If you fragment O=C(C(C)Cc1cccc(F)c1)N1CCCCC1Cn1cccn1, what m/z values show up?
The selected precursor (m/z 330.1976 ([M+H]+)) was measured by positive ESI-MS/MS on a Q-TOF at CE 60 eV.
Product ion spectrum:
mz,intensity
109.045,100
82.065,86
98.097,58
152.108,57
97.089,55
110.097,49
96.081,17
125.121,14
138.092,8
69.057,7
83.029,5
262.160,5
81.070,4
68.050,4
80.050,2
70.065,2
CCS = 173.9
